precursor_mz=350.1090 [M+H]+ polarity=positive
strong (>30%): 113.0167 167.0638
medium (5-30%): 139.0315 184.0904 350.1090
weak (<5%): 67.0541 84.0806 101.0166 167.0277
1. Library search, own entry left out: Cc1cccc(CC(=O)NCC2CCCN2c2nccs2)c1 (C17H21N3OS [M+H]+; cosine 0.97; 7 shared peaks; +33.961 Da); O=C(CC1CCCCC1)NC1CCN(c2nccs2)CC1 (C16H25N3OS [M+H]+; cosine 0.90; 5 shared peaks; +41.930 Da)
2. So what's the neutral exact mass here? 349.1016
3. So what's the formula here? C17H20ClN3OS
4. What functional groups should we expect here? amide; benzene ring; pyrrolidine; thiazole; aryl chloride
5. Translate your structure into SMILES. O=C(CCc1cccc(Cl)c1)NCC1CCCN1c1nccs1
6. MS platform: Orbitrap ID-X
7. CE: 45% (normalized)
